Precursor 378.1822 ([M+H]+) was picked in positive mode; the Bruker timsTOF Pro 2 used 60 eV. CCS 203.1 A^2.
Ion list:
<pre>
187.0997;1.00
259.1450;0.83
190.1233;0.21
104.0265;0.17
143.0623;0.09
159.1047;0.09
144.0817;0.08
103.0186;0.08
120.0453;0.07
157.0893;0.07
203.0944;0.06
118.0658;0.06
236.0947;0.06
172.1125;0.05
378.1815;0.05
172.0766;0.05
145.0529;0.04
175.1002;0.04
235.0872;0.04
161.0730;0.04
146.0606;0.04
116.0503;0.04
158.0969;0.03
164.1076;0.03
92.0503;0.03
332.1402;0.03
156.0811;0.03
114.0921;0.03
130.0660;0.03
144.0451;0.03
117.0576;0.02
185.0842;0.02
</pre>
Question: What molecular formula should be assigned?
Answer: C22H23N3O3
Question: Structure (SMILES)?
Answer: Cc1nc2ccccc2c(=O)n1-c1ccc(C(=O)N2CC(C)C(CO)C2)cc1
